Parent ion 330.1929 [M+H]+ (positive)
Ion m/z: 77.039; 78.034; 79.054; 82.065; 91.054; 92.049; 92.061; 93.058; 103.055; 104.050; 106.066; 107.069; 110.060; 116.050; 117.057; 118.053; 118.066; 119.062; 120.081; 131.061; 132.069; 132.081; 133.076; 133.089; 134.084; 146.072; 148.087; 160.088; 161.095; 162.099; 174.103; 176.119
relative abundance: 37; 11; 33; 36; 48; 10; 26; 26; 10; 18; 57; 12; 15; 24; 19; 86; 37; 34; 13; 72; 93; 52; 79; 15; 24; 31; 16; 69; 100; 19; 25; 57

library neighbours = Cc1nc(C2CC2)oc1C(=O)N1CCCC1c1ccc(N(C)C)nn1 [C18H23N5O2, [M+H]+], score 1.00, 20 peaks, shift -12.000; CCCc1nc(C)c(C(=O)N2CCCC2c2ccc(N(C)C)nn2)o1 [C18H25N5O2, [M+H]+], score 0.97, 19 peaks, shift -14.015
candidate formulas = C9H25ClFN9O (+0.5 ppm), C17H23N5O2 (+1.4 ppm), C11H29Cl2N7 (-1.6 ppm), C13H28FNO7 (+2.0 ppm), C10H28FN7S2 (+7.5 ppm); 26 CHNOPSFCl formulas within 10 ppm
formula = C17H23N5O2
fragments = 176.119 C10H14N3+, 160.088 C9H10N3+, 133.076 C8H9N2+, 132.069 C8H8N2+, 131.061 C8H7N2+, 118.066 C8H8N+, 118.053 C7H6N2+, 82.065 C5H8N+
smiles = CCc1nc(C)c(C(=O)N2CCCC2c2ccc(N(C)C)nn2)o1
instrument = Bruker timsTOF Pro 2
collision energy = 60 eV
ccs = 183.4
